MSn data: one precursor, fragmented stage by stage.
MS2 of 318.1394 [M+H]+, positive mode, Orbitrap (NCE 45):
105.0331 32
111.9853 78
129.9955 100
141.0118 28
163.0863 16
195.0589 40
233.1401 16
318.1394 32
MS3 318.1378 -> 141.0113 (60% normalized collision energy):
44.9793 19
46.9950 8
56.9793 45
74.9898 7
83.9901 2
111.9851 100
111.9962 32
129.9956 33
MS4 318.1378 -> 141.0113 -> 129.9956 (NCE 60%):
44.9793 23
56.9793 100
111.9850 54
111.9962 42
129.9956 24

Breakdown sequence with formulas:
C15H20N5OS+ -(C10H15N3)-> C5H5N2OS+
1. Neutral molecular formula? C15H19N5OS
2. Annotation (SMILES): Cc1cnc(N(C)C2CCCN(C(=O)c3cscn3)C2)nc1
